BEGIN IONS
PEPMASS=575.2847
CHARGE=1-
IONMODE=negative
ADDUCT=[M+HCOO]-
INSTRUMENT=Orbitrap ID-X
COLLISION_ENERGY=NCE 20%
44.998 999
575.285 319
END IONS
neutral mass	530.2880
precursor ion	C31H43O10-
fragments	44.998 CHO2-
formula	C30H42O8
np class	Terpenoids / Steroids / Bufadienolides
groups	alcohol; glycoside; steroid-type tetracycle
name	proscillaridin
smiles	CC1OC(OC2C=C3CCC4C(CCC5(C)C(c6ccc(=O)oc6)CCC45O)C3(C)CC2)C(O)C(O)C1O
reported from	Drimia maritima, Drimia indica
